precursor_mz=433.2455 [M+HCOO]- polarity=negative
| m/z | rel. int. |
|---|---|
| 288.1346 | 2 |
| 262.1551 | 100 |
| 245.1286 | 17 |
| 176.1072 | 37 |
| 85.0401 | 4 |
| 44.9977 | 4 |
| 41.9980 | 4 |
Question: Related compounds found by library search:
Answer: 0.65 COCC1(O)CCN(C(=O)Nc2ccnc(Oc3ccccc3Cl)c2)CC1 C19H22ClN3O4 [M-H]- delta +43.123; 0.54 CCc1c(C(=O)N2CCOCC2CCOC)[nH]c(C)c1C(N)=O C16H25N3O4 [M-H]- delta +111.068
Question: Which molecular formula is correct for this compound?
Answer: C21H32N4O3
Question: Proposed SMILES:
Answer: CC(C)(C)C(=O)Nc1ccc(C(=O)NCCNC(=O)NC2CCCCC2)cc1
Question: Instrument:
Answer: Orbitrap ID-X
Question: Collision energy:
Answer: NCE 60
